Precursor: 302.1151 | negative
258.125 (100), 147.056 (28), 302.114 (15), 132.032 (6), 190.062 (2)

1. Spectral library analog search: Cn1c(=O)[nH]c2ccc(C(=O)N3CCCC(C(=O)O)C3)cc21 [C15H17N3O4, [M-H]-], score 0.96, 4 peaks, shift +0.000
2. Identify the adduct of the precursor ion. [M-H]-
3. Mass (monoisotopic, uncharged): 303.1219
4. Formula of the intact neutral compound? C15H17N3O4
5. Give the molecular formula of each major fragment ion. 258.125 C14H16N3O2-, 147.056 C8H7N2O-
6. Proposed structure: Cn1c(=O)[nH]c2ccc(C(=O)N3CCCC3CC(=O)O)cc21
7. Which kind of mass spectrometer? Bruker timsTOF Pro 2
8. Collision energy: 20/40/60 eV combined
9. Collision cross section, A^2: 181.8
